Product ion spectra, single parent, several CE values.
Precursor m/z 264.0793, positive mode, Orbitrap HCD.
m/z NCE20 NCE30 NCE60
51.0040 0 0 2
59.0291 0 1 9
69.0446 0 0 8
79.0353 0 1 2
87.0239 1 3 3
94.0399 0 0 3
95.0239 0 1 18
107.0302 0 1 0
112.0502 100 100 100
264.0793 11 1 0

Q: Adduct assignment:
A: [M+H]+
Q: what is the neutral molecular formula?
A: C9H11F2N3O4
Q: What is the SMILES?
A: Nc1ccn(C2OC(CO)C(O)C2(F)F)c(=O)n1
Q: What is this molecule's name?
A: gemcitabine
